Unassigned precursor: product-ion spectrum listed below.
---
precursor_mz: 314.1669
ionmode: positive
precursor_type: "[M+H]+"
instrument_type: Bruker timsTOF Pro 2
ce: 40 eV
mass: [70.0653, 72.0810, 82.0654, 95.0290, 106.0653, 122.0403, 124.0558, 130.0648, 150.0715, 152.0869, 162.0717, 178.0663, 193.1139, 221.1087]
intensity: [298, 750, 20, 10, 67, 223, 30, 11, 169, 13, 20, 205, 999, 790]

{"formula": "C18H20FN3O", "groups": "lactam, tertiary amine, benzene ring, pyridine, aryl fluoride", "smiles": "CN(CCc1ccccn1)C1CCN(c2ccccc2F)C1=O"}
